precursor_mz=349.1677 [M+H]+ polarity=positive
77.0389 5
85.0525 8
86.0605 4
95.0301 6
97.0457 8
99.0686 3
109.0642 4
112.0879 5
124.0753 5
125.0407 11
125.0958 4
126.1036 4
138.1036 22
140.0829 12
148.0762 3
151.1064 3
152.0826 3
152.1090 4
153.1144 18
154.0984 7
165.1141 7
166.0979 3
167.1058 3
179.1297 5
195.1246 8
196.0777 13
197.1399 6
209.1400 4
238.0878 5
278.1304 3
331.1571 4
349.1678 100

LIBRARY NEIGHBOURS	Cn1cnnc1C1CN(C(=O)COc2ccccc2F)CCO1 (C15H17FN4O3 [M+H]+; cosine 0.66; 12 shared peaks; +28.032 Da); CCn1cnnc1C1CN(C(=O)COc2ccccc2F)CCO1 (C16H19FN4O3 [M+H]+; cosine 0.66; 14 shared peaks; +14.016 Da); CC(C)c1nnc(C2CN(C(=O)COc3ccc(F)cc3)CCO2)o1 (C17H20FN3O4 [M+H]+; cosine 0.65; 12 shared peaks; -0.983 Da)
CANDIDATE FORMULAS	C17H21FN4O3 (+1.9 ppm), C10H18F2N10O2 (+6.3 ppm), C17H24ClF3N2 (+6.9 ppm); 59 CHNOPSFCl formulas within 10 ppm
FORMULA	C17H21FN4O3
PRECURSOR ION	C17H22FN4O3+
DIAGNOSTIC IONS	77.0389 = phenyl
SMILES	CCCc1n[nH]c(C2CN(C(=O)COc3ccccc3F)CCO2)n1
INSTRUMENT	Bruker timsTOF Pro 2
COLLISION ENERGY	stepped 20/40/60 eV
CCS	176.2
